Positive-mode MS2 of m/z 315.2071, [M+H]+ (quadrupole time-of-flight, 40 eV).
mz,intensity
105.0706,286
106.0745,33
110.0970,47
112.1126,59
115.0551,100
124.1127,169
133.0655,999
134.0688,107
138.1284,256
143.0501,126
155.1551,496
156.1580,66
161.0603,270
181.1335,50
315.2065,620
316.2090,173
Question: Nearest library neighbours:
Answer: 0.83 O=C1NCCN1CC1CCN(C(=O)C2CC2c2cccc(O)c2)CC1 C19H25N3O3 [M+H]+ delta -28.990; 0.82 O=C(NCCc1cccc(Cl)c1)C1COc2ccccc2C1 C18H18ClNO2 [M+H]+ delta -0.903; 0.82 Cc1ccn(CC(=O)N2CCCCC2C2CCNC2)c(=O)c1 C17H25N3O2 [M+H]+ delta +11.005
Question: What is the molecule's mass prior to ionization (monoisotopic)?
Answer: 314.1994
Question: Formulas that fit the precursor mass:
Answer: C12H26N8S (-0.9 ppm), C19H26N2O2 (+1.3 ppm), C14H27ClN6 (+4.0 ppm), C18H31ClO2 (-4.6 ppm); 18 CHNOPSFCl formulas within 10 ppm
Question: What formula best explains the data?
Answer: C19H26N2O2
Question: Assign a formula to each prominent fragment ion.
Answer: 161.0603 C10H9O2+, 155.1551 C9H19N2+, 143.0501 C10H7O+, 138.1284 C9H16N+, 133.0655 C9H9O+, 124.1127 C8H14N+, 115.0551 C9H7+, 105.0706 C8H9+
Question: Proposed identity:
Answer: rac-3-[(1R,2R)-2-{8-methyl-2,8-diazaspiro[4.5]decane-2-carbonyl}cyclopropyl]phenol
Question: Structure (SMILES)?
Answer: c1ccc(C2CC2C(=O)N2CCC3(CCN(C)CC3)C2)cc1O
